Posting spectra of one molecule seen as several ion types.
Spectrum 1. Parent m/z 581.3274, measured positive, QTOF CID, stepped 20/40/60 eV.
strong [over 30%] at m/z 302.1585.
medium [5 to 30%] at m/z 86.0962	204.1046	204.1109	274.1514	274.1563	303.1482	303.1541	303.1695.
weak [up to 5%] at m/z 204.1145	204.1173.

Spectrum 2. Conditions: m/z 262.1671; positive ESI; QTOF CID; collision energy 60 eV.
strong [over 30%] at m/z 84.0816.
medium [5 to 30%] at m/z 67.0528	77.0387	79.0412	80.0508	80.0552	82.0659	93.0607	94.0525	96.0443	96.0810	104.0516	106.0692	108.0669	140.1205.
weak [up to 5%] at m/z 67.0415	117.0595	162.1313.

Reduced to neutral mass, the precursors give 279.1691 from 581.3274 as [2M+Na]+; 279.1704 from 262.1671 as [M+H-H2O]+.
Formula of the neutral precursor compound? C13H21N5O2. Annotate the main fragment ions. from the [M+H-H2O]+ precursor, 104.0516 C7H6N+, 96.0810 C6H10N+, 84.0816 C5H10N+, 82.0659 C5H8N+, 80.0508 C5H6N+. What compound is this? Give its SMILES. O=C(CC1(O)CCC1)N1CCCCC1Cc1nn[nH]n1. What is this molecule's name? 2-(1-hydroxycyclobutyl)-1-{2-[(2H-1,2,3,4-tetrazol-5-yl)methyl]piperidin-1-yl}ethan-1-one.
